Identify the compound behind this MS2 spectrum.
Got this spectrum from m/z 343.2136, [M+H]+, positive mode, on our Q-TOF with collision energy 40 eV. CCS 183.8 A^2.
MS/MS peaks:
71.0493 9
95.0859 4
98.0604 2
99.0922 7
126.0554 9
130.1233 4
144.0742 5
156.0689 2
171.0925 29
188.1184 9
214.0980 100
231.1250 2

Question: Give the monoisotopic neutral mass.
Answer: 342.2056
Question: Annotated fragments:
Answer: 214.0980 C12H12N3O+; 188.1184 C11H14N3+; 171.0925 C11H11N2+; 126.0554 C6H8NO2+; 71.0493 C4H7O+
Question: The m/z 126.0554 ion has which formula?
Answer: C6H8NO2+
Question: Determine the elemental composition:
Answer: C19H26N4O2
Question: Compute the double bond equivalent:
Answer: 9
Question: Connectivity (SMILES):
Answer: CC(CC1CCCO1)NC(=O)NC(C)c1cccc(-n2ccnc2)c1
